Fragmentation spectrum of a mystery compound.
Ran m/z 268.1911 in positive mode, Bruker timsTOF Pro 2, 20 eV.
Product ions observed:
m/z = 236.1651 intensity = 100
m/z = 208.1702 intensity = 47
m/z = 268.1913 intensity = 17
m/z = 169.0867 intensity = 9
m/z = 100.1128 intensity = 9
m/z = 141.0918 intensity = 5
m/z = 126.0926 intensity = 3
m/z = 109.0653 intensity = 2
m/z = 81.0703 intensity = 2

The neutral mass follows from [M+H]+ as 268.1911 - 1.0073 = 267.1838 Da.
8 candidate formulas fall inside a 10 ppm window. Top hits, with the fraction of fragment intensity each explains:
C15H25NO3 +1.4 ppm, 100%
C12H26FNO4 -2.9 ppm, 88%
C9H26N5O2P +5.3 ppm, 93%
C8H22FN7O2 +7.2 ppm, 93%
The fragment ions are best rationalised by C15H25NO3 (delta +1.4 ppm, RDBE 4).
Annotated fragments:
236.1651 C14H22NO2+, loss of methanol (CH4O)
208.1702 C13H22NO+, loss of C2H4O2
169.0867 C9H13O3+, loss of C6H13N
141.0918 C8H13O2+, loss of C7H13NO
126.0926 C7H12NO+, loss of C8H14O2
100.1128 C6H14N+, loss of C9H12O3
Spectrum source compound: C1CCN(C(=O)C2CCCC(C(=O)OC)C2)CC1C, C15H25NO3.
